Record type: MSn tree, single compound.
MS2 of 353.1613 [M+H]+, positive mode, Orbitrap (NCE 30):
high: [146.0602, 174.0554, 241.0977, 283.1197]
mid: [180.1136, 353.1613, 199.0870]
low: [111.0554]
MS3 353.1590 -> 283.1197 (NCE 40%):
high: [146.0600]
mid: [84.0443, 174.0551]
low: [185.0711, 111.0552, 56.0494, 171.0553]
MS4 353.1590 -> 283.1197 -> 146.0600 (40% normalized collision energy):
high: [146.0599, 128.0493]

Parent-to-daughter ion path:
C19H21N4O3+ -(C4H6O)-> C15H15N4O2+
Question: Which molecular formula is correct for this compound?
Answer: C19H20N4O3
Question: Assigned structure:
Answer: CC(C)c1nc(C2CN(C(=O)c3ccc4ccccc4n3)CCO2)no1
